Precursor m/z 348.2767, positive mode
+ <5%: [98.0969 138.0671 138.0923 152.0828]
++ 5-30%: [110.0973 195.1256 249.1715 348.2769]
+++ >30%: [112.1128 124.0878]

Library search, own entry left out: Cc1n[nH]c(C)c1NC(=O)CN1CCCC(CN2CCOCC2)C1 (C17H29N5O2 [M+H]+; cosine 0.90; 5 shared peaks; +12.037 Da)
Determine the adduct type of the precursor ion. [M+H]+
Predicted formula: C19H33N5O
Assigned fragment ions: 249.1715 C13H21N4O+, 195.1256 C9H15N4O+, 124.0878 C6H10N3+, 112.1128 C7H14N+, 110.0973 C7H12N+
Predicted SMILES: Cc1cc(NC(=O)CN2CCCC(CN3CCCCCC3)C2)n(C)n1
Instrument: Bruker timsTOF Pro 2
Which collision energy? 40 eV
